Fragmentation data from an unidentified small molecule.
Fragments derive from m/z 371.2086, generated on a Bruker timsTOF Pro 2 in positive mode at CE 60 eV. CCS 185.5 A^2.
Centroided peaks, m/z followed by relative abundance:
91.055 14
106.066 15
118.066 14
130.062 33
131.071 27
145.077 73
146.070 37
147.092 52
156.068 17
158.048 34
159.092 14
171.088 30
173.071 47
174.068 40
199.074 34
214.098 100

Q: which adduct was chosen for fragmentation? [M+H]+
Monoisotopic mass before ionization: 370.2005
What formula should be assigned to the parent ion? C20H27N4O3+
Identify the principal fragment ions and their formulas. 214.098 C12H12N3O+, 159.092 C10H11N2+, 156.068 C10H8N2+, 147.092 C9H11N2+, 145.077 C9H9N2+, 118.066 C8H8N+, 106.066 C7H8N+, 91.055 C7H7+
m/z 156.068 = C10H8N2+
Determine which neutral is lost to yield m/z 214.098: C8H15NO2
Anyone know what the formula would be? C20H26N4O3
rdbe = 10
What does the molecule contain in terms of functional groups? urea; benzene ring; morpholine; pyrazole
Which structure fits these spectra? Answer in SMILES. c1cc(-n2nc(C)cc2NC(=O)N2CCOC3(CCCOC3)C2)ccc1C
